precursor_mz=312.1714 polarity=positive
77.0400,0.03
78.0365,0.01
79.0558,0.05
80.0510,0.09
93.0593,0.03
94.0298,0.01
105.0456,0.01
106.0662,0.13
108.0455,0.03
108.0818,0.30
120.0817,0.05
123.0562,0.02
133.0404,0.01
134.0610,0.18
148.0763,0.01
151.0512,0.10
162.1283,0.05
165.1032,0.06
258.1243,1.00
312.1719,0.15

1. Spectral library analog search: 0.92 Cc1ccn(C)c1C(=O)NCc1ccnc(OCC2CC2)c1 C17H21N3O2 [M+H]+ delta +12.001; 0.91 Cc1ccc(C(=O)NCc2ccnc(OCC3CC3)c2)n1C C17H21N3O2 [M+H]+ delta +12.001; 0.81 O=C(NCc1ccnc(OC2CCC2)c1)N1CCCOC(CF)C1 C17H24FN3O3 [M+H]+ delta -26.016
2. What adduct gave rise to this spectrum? [M+H]+
3. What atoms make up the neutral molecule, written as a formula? C18H21N3O2
4. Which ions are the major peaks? 258.1243 C14H16N3O2+, 134.0610 C8H8NO+, 108.0818 C7H10N+
5. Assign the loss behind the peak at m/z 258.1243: C4H6
6. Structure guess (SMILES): O=C(NCc1ccnc(OCC2CC2)c1)c1cccn1C1CC1
7. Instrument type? Bruker timsTOF Pro 2
8. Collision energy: 20/40/60 eV combined
9. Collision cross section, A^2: 179.1
